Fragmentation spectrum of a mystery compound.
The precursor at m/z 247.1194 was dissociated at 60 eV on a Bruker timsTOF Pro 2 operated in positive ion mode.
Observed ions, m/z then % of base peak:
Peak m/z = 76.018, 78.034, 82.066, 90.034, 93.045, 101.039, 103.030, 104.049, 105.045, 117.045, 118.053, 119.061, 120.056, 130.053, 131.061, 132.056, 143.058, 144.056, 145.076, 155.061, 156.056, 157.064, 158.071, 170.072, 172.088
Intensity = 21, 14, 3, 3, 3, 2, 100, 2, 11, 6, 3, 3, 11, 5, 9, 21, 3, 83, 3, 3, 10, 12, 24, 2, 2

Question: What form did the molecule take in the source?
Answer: [M+H]+
Question: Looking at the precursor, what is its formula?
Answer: C12H15N4O2+
Question: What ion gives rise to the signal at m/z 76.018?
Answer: C5H2N+
Question: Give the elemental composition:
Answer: C12H14N4O2
Question: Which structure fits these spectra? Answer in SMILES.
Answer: C(=O)(OC)N1CCC(Nc2ncccc2C#N)C1
